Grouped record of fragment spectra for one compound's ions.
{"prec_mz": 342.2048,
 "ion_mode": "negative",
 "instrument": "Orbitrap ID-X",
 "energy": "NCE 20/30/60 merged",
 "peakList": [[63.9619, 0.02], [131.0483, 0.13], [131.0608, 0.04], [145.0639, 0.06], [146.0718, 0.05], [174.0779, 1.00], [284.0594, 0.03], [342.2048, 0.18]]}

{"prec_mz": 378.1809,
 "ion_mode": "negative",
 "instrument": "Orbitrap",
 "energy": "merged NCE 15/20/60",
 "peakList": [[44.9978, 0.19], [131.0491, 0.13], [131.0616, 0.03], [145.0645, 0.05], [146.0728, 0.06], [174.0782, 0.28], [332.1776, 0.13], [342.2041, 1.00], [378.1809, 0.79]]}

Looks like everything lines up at 343.2121 from 342.2048 as [M-H]-, 343.2115 from 378.1809 as [M+Cl]- neutral.
Question: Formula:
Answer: C17H25N7O
Question: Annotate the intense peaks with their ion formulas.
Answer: from the [M-H]- precursor, 174.0779 C8H8N5-; 146.0718 C8H8N3-; 145.0639 C8H7N3-; 131.0608 C8H7N2-
Question: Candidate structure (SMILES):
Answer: Cc1nnnn1-c1cccc(NC(=O)NCCN2CCC(C)CC2)c1
